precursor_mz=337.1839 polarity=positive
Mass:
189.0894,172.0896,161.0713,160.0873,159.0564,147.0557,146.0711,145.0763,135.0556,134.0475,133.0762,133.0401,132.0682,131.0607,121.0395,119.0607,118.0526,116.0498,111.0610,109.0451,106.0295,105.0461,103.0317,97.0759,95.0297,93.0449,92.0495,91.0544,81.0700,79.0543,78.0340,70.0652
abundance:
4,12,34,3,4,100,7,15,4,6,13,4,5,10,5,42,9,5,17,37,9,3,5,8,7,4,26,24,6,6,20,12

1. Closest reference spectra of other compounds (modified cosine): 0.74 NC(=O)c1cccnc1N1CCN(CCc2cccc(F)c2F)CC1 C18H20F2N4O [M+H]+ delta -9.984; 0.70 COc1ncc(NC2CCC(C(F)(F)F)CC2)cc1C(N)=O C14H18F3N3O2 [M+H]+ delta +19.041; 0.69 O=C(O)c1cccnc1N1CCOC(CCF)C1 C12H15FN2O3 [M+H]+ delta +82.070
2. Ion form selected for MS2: [M+H]+
3. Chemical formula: C17H22F2N4O
4. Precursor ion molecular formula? C17H23F2N4O+
5. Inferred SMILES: NC(=O)c1cccnc1N1CCN(CC2CC3C(C2)C3(F)F)CC1
6. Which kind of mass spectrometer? Bruker timsTOF Pro 2
7. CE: 60 eV
8. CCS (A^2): 178.1
